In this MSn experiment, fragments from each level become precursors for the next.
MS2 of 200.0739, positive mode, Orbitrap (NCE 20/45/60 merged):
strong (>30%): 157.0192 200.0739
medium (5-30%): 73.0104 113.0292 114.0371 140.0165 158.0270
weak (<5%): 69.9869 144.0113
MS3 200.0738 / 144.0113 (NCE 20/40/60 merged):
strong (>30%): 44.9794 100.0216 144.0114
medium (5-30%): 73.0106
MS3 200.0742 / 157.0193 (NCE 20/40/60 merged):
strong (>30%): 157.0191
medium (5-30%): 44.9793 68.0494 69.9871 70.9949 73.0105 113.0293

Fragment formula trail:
C9H14NO2S+, minus C4H8 gives C5H6NO2S+
C9H14NO2S+, minus C3H7 gives C6H7NO2S+
Q: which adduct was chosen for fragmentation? [M+H]+. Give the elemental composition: C9H13NO2S. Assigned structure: Cc1nc(CC(C)C)sc1C(=O)O.
